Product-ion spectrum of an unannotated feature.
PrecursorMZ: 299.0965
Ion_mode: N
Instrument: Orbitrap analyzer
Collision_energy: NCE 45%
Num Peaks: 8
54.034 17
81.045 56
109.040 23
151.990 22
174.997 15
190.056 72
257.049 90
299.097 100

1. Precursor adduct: [M-H]-
2. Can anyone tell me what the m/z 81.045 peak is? C4H5N2-
3. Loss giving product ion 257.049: C3H6
4. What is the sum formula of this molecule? C15H16N4OS
5. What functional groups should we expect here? amide; nitrile; thiophene; pyrazole
6. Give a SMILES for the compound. CC1CCc2c(sc(NC(=O)c3ccn(C)n3)c2C#N)C1
